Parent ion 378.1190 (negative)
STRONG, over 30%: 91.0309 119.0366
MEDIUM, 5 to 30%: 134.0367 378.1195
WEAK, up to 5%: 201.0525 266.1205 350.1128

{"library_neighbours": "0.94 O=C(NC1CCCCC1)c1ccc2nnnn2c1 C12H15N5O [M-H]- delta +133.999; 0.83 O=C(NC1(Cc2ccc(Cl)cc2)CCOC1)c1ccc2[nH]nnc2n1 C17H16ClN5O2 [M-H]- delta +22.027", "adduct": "[M-H]-", "candidate_formulas": "C12H22N5O7P (+1.6 ppm), C17H16F3N5O2 (+1.8 ppm), C17H19F2N5OS (-4.1 ppm), C15H15F6N5 (+8.2 ppm), C12H27FNO7PS (+8.7 ppm); 113 CHNOPSFCl formulas within 10 ppm", "formula": "C17H16F3N5O2", "fragments": "119.0366 C5H3N4-", "groups": "amide; alcohol; benzene ring; pyridine; trifluoromethyl", "smiles": "O=C(NCC(CO)Cc1ccc(C(F)(F)F)cc1)c1ccc2[nH]nnc2n1", "name": "N-(3-hydroxy-2-{[4-(trifluoromethyl)phenyl]methyl}propyl)-1H-[1,2,3]triazolo[4,5-b]pyridine-5-carboxamide", "instrument": "Bruker timsTOF Pro 2", "collision_energy": "40 eV", "ccs": "192.1"}
